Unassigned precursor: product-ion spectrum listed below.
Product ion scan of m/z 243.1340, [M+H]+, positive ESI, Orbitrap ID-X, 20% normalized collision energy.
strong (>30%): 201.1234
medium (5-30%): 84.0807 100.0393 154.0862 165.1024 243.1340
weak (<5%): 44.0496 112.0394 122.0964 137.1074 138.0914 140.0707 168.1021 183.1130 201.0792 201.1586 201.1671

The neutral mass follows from [M+H]+ as 243.1340 - 1.0073 = 242.1267 Da.
Filtering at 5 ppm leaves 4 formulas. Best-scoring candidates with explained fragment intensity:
C11H18N2O4 +0.3 ppm, 99%
C9H20F2N2OS +1.2 ppm, 70%
C6H19ClN6O2 +3.8 ppm, 9%
C8H19FN2O5 -4.4 ppm, 1%
Flag: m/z 100.0393 has no C9H20F2N2OS-derived formula; C11H18N2O4 gives C4H6NO2+.
The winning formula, C11H18N2O4, shows a +0.3 ppm deviation and RDBE 4.
MS2 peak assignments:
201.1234 C9H17N2O3+, loss of ketene (C2H2O)
165.1024 C9H13N2O+, loss of C2H6O3
154.0862 C8H12NO2+, loss of C3H7NO2
100.0393 C4H6NO2+, loss of C7H13NO2
84.0807 C5H10N+, loss of C6H9NO4
Name: UNII-73HDP58ZFK; Formula: C11H18N2O4; SMILES: CC(=O)N(O)CCCCCN1C(=O)CCC1=O
